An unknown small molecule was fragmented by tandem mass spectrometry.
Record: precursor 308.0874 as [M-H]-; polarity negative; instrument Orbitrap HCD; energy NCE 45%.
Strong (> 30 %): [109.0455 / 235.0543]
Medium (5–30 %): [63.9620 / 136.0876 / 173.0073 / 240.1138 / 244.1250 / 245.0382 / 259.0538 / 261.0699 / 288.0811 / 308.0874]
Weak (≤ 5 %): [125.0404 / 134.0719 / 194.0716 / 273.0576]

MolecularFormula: C14H16FN3O2S. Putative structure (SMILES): Cc1ccc(S(=O)(=O)Nc2c3c(nn2C)CCC3)c(F)c1.
